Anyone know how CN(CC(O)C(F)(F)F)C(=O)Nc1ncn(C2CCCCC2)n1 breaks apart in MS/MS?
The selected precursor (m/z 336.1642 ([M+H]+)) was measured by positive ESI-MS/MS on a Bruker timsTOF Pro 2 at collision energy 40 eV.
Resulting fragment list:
dominant (above 30% of base peak) | 111.0307 144.0639
intermediate (5-30%) | 126.0533 254.0867
minor (below 5%) | 85.0514 170.0430 236.0762
CCS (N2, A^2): 177.5
